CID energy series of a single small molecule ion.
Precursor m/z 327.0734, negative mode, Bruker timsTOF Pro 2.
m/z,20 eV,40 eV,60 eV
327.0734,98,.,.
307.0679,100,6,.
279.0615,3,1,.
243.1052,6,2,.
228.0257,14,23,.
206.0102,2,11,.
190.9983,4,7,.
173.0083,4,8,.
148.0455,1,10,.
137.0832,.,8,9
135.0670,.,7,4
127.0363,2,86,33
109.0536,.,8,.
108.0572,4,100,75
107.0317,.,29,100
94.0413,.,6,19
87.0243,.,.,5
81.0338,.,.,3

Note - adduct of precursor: [M-H]-. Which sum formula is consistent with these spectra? C13H14F2N4O2S. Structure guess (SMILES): Cc1cc(S(=O)(=O)N2CCC(c3nnc[nH]3)C2)c(F)cc1F.
